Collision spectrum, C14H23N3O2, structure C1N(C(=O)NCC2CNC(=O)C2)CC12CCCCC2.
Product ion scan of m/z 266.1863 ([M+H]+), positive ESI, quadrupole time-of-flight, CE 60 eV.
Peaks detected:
{79.055, 1.00} (C6H7+),{95.086, 0.56} (C7H11+),{91.055, 0.47} (C7H7+),{81.070, 0.42} (C6H9+),{107.085, 0.27} (C8H11+),{109.102, 0.24} (C8H13+),{98.060, 0.19} (C5H8NO+),{77.039, 0.15} (C6H5+),{93.071, 0.12} (C7H9+),{105.069, 0.09} (C8H9+),{67.055, 0.08} (C5H7+),{81.057, 0.07} (C5H7N+),{83.086, 0.07} (C6H11+),{82.066, 0.07} (C5H8N+),{96.081, 0.07} (C6H10N+),{80.062, 0.06} (C6H8+),{118.065, 0.06} (C8H8N+),{81.033, 0.06} (C5H5O+),{108.082, 0.05} (C7H10N+)
CCS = 162.7
